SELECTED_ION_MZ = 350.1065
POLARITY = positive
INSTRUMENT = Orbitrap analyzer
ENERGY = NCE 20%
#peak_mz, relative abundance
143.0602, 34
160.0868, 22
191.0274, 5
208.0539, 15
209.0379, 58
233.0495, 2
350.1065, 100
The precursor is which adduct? [M+H]+
What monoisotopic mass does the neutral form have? 349.0997
Composition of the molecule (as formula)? C18H15N5OS
Precursor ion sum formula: C18H16N5OS+
MS2 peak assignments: 208.0539 C9H10N3OS+; 160.0868 C9H10N3+; 143.0602 C9H7N2+
Structural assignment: Cc1ccc(-c2cc(C(=O)NN=Cc3c[nH]c4ccccc34)n[nH]2)s1
Name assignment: N'-(1H-indol-3-ylmethylene)-3-(5-methyl-2-thienyl)-1H-pyrazole-5-carbohydrazide
